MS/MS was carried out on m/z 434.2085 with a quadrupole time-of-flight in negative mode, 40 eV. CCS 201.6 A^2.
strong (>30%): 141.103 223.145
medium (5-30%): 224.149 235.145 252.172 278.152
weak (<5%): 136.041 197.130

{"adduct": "[M+HCOO]-", "candidate_formulas": "C18H32ClF4NO (-1.4 ppm), C21H28FN3O3 (-3.0 ppm), C22H32NO3P (-4.3 ppm), C20H23N9 (+6.8 ppm); 60 CHNOPSFCl formulas within 10 ppm", "formula": "C21H28FN3O3", "groups": "amide, benzene ring, piperidine, aryl fluoride", "smiles": "CC(=O)NC1CCCN(C(=O)C2CCCN(C(=O)Cc3ccc(F)cc3)C2)C1"}
